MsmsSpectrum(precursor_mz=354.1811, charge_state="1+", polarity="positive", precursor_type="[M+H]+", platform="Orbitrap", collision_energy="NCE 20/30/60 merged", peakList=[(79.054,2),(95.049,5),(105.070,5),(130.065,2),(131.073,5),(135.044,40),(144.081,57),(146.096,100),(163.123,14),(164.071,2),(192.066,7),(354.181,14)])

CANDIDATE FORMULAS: C20H23N3O3 (-0.3 ppm), C16H27F3NO2P (+1.9 ppm), C14H29Cl2N5O (-3.1 ppm), C17H24FN3O4 (-3.6 ppm); 22 CHNOPSFCl formulas within 5 ppm
FORMULA: C20H23N3O3
FRAGMENTS: 146.096 C10H12N+; 144.081 C10H10N+; 135.044 C8H7O2+
SMILES: COc1ccccc1C(=O)NCC(=O)NC1CN(C)Cc2ccccc21
